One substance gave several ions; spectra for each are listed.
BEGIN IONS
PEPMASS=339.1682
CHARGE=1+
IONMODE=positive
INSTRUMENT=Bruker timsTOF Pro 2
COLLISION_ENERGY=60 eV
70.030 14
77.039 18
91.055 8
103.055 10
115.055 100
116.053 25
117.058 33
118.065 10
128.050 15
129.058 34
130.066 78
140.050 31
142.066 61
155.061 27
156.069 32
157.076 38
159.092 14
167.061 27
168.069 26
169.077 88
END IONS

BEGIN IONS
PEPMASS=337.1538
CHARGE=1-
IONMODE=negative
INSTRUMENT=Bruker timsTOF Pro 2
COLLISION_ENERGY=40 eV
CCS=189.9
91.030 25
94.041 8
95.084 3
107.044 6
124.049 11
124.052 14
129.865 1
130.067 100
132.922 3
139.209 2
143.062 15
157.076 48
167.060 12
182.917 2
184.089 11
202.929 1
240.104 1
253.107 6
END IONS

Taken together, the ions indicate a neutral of 338.1609 from 339.1682 as [M+H]+; 338.1611 from 337.1538 as [M-H]-.
- Empirical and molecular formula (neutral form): C16H18N8O
- Fragment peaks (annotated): from the [M+H]+ precursor, 169.077 C11H9N2+; 157.076 C10H9N2+; 156.069 C10H8N2+; 142.066 C10H8N+; 140.050 C10H6N+
- Can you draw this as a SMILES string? CC(NC(=O)N1Cc2cnn(-c3ccccc3)c2C1)c1nnnn1C
